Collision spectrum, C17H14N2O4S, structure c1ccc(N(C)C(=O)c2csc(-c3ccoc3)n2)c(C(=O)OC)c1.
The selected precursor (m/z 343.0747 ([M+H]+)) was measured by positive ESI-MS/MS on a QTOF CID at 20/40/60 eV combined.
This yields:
m/z 106.0293  17; 122.0065  5; 150.0016  21; 177.9965  100; 196.0070  4; 267.0742  3; 311.0492  48; 343.0754  12
Ion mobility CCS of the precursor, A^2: 172.1
